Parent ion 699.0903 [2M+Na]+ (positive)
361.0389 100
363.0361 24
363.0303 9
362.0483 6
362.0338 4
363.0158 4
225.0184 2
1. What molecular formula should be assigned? C15H15ClN2O3S
2. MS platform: Bruker timsTOF Pro 2
3. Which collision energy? 40 eV
4. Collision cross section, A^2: 243.9
